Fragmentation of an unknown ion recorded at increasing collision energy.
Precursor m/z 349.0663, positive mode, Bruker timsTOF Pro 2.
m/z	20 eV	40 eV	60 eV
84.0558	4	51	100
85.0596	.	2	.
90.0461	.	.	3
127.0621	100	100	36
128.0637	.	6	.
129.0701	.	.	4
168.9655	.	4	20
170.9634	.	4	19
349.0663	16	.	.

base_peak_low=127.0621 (C4H7N4O+); base_peak_high=84.0558 (C3H6N3+)
Ion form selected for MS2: [M+H]+
What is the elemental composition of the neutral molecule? C15H17BrN4O
SMILES: N(C(=O)c1cnnn1C)C1(c2ccc(Br)cc2)CCCC1
Compound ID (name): N-[1-(4-bromophenyl)cyclopentyl]-1-methyl-1H-1,2,3-triazole-5-carboxamide
